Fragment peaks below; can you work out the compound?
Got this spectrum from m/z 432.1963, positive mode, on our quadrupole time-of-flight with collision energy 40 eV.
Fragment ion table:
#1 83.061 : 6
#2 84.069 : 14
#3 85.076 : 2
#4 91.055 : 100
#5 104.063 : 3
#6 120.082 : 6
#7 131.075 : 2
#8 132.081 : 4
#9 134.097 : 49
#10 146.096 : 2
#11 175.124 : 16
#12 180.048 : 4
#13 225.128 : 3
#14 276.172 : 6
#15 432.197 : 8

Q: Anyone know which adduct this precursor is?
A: [M+H]+
Q: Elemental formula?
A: C22H29N3O4S
Q: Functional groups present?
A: amide, methoxy, tertiary amine, sulfonamide, benzene ring, piperazine
Q: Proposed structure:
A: COc1ccc(CCNC(C)=O)cc1S(=O)(=O)N1CCN(Cc2ccccc2)CC1
